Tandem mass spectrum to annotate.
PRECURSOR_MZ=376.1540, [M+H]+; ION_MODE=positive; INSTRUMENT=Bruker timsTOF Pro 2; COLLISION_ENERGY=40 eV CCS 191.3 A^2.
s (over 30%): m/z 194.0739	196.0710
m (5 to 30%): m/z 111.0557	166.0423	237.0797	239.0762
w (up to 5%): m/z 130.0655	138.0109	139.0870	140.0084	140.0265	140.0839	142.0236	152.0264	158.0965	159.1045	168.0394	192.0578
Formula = C18H22ClN5O2
Smiles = Cc1noc(C2CN(C(=O)NC3CCCN(c4ccccc4Cl)C3)C2)n1
